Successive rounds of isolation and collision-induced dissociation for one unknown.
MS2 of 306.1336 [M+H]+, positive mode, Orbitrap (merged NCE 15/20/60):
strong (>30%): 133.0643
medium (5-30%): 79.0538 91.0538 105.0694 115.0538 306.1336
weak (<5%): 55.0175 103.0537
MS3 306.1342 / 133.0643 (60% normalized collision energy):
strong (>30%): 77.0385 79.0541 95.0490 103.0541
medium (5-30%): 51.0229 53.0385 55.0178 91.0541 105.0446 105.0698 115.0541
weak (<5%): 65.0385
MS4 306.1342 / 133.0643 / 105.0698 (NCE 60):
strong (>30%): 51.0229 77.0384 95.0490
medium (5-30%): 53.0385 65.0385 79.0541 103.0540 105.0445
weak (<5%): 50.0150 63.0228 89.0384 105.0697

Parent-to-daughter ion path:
C16H20NO5+, minus C7H11NO4 gives C9H9O+, minus CO gives C8H9+
formula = C16H19NO5
smiles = O=C(O)CC1COCCN1C(=O)C1OCCc2ccccc21
